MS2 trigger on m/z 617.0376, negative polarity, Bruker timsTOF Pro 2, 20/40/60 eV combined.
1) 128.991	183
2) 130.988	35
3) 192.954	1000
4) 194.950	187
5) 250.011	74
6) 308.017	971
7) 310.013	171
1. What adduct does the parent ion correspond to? [2M-H]-
2. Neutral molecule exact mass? 309.0238
3. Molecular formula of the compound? C11H13ClFNO4S
4. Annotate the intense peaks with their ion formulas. 308.017 C11H12ClFNO4S-; 250.011 C9H10ClFNO2S-; 128.991 C6H3ClF-
5. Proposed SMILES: CCCN(CC(=O)O)S(=O)(=O)c1ccc(F)c(Cl)c1
